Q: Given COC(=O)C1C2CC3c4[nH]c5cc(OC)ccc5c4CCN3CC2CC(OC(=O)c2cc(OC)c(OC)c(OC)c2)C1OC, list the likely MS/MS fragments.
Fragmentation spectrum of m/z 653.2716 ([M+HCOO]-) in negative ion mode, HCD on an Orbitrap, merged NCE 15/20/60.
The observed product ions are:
# m/z intensità assegnazione
1 137.0239 20
2 153.0552 28 C8H9O3-
3 155.0348 7 C7H7O4-
4 211.0607 19 C10H11O5-
5 607.2637 100 C33H39N2O9-
